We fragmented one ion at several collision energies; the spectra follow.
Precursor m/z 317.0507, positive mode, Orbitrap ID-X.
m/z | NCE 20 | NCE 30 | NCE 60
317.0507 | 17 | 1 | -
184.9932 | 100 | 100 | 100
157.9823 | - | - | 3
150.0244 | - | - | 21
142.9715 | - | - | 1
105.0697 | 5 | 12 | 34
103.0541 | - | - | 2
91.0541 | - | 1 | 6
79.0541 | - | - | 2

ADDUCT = [M+H]+
FRAGMENTS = 184.9932 C7H6ClN2S+, 150.0244 C7H6N2S+, 105.0697 C8H9+
FORMULA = C16H13ClN2OS
SMILES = O=C(CCc1ccccc1)Nc1nc2ccc(Cl)cc2s1
